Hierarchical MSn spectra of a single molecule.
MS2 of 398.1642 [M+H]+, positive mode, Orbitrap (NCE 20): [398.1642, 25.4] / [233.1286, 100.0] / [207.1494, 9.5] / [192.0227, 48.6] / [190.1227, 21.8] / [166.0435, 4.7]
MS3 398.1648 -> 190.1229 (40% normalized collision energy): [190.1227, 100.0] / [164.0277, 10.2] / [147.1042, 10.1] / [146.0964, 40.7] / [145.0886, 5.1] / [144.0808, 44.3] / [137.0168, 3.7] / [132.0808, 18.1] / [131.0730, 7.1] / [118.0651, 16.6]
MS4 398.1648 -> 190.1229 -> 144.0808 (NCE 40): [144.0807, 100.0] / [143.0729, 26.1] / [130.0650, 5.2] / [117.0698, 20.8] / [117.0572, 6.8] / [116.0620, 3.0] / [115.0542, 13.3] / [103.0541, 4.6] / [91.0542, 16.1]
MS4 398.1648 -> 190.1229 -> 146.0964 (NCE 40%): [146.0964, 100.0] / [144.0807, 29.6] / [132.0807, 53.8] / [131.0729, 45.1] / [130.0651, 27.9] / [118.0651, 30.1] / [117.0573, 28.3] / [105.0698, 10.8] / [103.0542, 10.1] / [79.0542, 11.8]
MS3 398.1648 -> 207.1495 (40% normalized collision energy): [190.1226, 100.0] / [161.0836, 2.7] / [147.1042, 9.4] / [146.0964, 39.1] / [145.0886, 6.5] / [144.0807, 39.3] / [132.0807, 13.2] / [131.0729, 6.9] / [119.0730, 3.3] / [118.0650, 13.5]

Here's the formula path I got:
C20H24N5O2S+ -(C8H8N4OS)-> C12H16NO+ -(C2H6O)-> C10H10N+
C20H24N5O2S+ -(C8H8N4OS)-> C12H16NO+ -(C2H4O)-> C10H12N+
C20H24N5O2S+ -(C8H5N3OS)-> C12H19N2O+
1. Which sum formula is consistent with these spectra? C20H23N5O2S
2. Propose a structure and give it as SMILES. CNc1c(C(=O)NCCc2ccccc2N2CCOCC2)sc2nccnc12
